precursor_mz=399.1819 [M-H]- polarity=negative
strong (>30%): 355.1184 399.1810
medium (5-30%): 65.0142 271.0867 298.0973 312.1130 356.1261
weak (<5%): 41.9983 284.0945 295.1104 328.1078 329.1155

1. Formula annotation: C24H24N4O2
2. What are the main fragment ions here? 356.1261 C21H16N4O2-, 355.1184 C21H15N4O2-, 329.1155 C20H15N3O2-, 328.1078 C20H14N3O2-, 312.1130 C20H14N3O-, 271.0867 C18H11N2O-, 65.0142 C3HN2-
3. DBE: 15
4. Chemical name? SHIN1
5. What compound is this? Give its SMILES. O1C(N)=C(C#N)C(c2cc(CO)cc(-c3ccccc3)c2)(C(C)C)c2c1n[nH]c2C
6. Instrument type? Orbitrap ID-X, MSn scans merged into one pseudo-MS2
7. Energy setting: NCE 20/30/40/60 merged
